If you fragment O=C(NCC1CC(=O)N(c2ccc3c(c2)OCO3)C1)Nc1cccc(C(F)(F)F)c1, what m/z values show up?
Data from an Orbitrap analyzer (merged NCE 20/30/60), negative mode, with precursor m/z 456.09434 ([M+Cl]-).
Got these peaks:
          Product m/z    relative abundance            Annotation
            160.03705                   100
            420.11652                    18         C20H17F3N3O4-
            259.07130                    10
            456.09363                     7
            233.09239                     4
